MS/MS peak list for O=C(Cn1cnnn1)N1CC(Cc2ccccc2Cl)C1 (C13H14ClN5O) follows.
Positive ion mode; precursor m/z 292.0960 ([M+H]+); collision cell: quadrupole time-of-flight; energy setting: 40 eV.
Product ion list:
89.0368 11
111.0783 9
115.0545 50 C9H7+
125.0149 100 C7H6Cl+
128.0587 16 C3H6N5O+
129.0716 31 C10H9+
130.0789 73 C10H10+
143.0738 9 C10H9N+
150.0183 10
Collision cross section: 261.6
